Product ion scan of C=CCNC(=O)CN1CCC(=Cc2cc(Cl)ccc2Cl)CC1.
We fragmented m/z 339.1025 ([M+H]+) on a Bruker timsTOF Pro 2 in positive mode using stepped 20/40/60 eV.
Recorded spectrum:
# S (above 30% of base peak)
339.1032 [C17H21Cl2N2O+]; 254.0504 [C13H14Cl2N+]
# M (5-30%)
190.0542 [C12H11Cl+]; 162.0238 [C10H7Cl+]; 158.9769; 155.0861 [C12H11+]; 127.0871 [C6H11N2O+]; 95.0735 [C6H9N+]; 94.0656 [C6H8N+]
# W (below 5%)
175.0312 [C11H8Cl+]; 154.0781 [C12H10+]; 153.0703 [C12H9+]
Ion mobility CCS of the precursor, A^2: 187.2
